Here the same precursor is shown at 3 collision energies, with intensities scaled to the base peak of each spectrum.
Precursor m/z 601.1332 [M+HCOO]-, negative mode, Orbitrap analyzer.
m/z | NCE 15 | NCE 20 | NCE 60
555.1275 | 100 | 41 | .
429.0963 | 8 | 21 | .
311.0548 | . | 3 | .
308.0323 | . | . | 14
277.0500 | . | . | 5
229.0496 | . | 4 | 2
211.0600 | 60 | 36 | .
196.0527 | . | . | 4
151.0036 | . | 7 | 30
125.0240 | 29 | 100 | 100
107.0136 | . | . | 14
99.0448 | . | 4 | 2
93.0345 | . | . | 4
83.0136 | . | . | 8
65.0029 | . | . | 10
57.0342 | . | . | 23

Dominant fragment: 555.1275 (C31H23O10-) at low energy, 125.0240 (C6H5O3-) at high energy.
Question: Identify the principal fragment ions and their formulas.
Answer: 555.1275 C31H23O10-, 429.0963 C25H17O7-, 308.0323 C17H8O6-, 151.0036 C7H3O4-, 125.0240 C6H5O3-, 107.0136 C6H3O2-, 65.0029 C4HO-, 57.0342 C3H5O-
Question: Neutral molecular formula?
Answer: C31H24O10
Question: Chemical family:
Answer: Biflavonoids and polyflavonoids
Question: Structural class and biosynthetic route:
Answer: Shikimates and Phenylpropanoids > Flavonoids
Question: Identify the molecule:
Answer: Sikokianin C
Question: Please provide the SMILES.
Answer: Oc1cc(O)c2c(c1)OC(c1ccc(OC)cc1)C(C1C(=O)c3c(O)cc(O)cc3OC1c1ccc(O)cc1)C2=O
Question: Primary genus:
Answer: Wikstroemia
